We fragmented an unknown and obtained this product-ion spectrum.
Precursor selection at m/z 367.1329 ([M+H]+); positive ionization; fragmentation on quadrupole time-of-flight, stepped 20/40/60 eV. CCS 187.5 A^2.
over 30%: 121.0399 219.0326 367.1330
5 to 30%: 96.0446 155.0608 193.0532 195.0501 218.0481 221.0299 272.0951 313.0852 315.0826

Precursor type [M+H]+; M(neutral) = 367.1329 - 1.0073 = 366.1256 Da.
Searched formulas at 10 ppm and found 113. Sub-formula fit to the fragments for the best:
C16H20FN4O3P -0.2 ppm, 75%
C15H16F2N6O3 +1.2 ppm, 84%
C17H22N2O5S +1.9 ppm, 84%
C12H17F3N6O4 -2.0 ppm, 81%
C20H19ClN4O +2.4 ppm, 84%
Both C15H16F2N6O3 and C20H19ClN4O rationalize the MS/MS pattern to the same extent, and the correct formula is C20H19ClN4O (+2.4 ppm, RDBE 13).
Explaining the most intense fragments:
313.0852 C16H14ClN4O+, loss of C4H6
219.0326 C11H8ClN2O+, loss of C9H12N2
218.0481 C11H9ClN3+, loss of C9H11NO
193.0532 C10H10ClN2+, loss of C10H10N2O
121.0399 C6H5N2O+, loss of C14H15ClN2
Note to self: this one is Cc1cn(-c2ccccc2Cl)nc1C(=O)N(CC1CC1)c1cccnc1, C20H19ClN4O.
